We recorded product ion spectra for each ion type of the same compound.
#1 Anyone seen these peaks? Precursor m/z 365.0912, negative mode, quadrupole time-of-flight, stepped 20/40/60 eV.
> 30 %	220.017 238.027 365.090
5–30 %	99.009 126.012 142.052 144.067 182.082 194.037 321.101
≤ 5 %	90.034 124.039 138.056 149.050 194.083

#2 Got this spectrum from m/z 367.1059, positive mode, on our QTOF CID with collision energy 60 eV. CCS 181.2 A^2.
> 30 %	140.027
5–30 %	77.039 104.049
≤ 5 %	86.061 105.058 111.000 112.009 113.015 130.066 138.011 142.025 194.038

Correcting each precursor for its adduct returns 366.0985 from 365.0912 as [M-H]-; 366.0986 from 367.1059 as [M+H]+.
Question: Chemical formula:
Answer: C17H19ClN2O5
Question: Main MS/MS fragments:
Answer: from the [M+H]+ precursor, 140.027 C7H7ClN+; 130.066 C9H8N+; 105.058 C7H7N+; 104.049 C7H6N+; 77.039 C6H5+
Question: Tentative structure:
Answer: O=C(O)CC1CN(C(=O)C2CC(=O)N(c3ccccc3Cl)C2)CCO1
